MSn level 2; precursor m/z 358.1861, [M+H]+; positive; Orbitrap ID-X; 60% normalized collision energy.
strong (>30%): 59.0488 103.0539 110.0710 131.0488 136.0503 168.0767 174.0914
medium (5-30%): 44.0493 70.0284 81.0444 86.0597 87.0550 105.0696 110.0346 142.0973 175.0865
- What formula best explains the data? C18H23N5O3
- Elemental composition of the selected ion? C18H24N5O3+
- Determine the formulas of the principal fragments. 136.0503 C6H6N3O+, 131.0488 C9H7O+, 59.0488 C3H7O+
- Annotation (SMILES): COCCn1ccc(NC(=O)N2CCNC(=O)CC2c2ccccc2)n1
